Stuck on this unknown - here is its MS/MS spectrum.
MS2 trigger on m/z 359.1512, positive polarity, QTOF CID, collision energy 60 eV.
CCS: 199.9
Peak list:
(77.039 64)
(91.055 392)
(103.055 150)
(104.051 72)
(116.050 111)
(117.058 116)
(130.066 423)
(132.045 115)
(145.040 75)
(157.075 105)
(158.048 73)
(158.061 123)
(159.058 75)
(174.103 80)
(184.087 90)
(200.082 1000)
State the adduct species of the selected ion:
[M+H]+
neutral_monoisotopic_mass:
358.1430
Which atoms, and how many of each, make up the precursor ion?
C21H19N4O2+
What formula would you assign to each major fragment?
200.082 C11H10N3O+, 158.061 C10H8NO+, 130.066 C9H8N+, 117.058 C8H7N+, 91.055 C7H7+
Fragment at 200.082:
C11H10N3O+
How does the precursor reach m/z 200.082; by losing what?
C10H9NO
Write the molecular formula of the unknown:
C21H18N4O2
Rings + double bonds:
15
Q: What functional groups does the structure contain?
amide; benzene ring; imidazole
Structure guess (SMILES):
Cc1ccc(-c2cc(C(=O)Nc3cccc(-c4nccn4C)c3)on2)cc1
Which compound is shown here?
N-[3-(1-methyl-1H-imidazol-2-yl)phenyl]-3-(4-methylphenyl)-1,2-oxazole-5-carboxamide
